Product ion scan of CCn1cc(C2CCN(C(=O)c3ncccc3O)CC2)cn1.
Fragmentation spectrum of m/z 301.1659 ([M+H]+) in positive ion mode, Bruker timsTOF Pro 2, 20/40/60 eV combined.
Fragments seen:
m/z (Th)	84.082	94.029	97.077	112.040	122.024	180.150	205.098	301.167
Abund	22	37	6	2	10	67	9	100
